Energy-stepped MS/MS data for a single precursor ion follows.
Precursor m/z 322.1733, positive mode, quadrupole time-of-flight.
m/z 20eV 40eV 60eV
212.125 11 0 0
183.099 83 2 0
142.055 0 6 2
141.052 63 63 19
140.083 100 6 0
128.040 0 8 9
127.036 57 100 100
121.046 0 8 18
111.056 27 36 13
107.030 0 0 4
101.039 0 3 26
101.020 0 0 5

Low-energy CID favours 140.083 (C6H10N3O+), whereas high-energy CID favours 127.036 (C7H5F2+).
Adduct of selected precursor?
[M+H]+
Which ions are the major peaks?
212.125 C12H16F2N+; 183.099 C11H13F2+; 141.052 C8H7F2+; 140.083 C6H10N3O+; 127.036 C7H5F2+; 111.056 C5H7N2O+
Proposed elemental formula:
C17H21F2N3O
In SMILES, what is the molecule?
CC(C)(C)C(NCc1nnc(C2CC2)o1)c1ccc(F)cc1F
